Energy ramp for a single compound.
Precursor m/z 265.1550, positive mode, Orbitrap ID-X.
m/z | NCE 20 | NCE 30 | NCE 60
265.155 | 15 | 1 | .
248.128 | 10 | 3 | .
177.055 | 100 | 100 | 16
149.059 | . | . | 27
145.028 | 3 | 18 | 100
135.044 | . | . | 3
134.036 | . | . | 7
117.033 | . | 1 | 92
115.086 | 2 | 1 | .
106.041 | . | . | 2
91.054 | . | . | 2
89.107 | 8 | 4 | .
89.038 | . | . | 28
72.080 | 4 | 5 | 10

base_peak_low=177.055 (C10H9O3+); base_peak_high=145.028 (C9H5O2+)
Adduct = [M+H]+
Fragments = 177.055 C10H9O3+, 149.059 C9H9O2+, 145.028 C9H5O2+, 117.033 C8H5O+, 89.038 C7H5+, 72.080 C4H10N+
Formula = C14H20N2O3
Smiles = COc1cc(C=CC(=O)NCCCCN)ccc1O
Name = Feruloylputrescine
Reported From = Solanum tuberosum, Nicotiana tabacum
